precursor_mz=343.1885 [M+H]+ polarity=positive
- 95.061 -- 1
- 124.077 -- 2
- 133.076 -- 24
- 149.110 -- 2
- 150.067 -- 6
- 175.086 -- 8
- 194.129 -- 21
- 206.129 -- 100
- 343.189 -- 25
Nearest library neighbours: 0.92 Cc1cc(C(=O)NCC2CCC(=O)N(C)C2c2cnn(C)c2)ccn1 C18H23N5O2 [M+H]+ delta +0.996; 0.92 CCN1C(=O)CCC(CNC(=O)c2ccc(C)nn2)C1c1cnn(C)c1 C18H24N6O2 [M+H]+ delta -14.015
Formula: C17H22N6O2
Fragment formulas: 206.129 C11H16N3O+; 194.129 C10H16N3O+; 175.086 C10H11N2O+; 150.067 C7H8N3O+; 133.076 C8H9N2+
Functional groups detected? amide, lactam, pyrazole
Assigned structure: Cc1cc(C(=O)NCC2CCC(=O)N(C)C2c2cnn(C)c2)cnn1
Record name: 6-methyl-N-{[(2S,3R)-1-methyl-2-(1-methyl-1H-pyrazol-4-yl)-6-oxopiperidin-3-yl]methyl}pyridazine-4-carboxamide
Instrument: Bruker timsTOF Pro 2
Collision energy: 20 eV
Collision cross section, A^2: 185.1
